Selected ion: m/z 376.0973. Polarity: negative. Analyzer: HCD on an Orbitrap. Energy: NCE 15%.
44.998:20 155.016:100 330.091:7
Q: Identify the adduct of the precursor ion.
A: [M+HCOO]-
Q: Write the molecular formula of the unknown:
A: C16H17N3O3S
Q: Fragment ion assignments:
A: 330.091 C16H16N3O3S-
Q: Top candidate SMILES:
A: Cc1ccc(S(=O)(=O)N2c3ccccc3NCC2C(N)=O)cc1
